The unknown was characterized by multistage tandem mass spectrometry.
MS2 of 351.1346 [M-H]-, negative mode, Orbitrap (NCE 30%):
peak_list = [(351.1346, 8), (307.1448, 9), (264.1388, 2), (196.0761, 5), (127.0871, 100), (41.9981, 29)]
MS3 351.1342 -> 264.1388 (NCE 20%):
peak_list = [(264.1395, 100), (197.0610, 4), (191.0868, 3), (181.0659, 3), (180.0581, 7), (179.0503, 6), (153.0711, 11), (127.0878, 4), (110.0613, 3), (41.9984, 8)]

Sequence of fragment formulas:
C20H19N2O4- -(C2HNO3)-> C18H18NO-
1. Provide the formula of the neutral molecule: C20H20N2O4
2. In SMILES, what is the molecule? NC(=O)C1CCN(C(=O)c2ccccc2-c2ccccc2C(=O)O)CC1
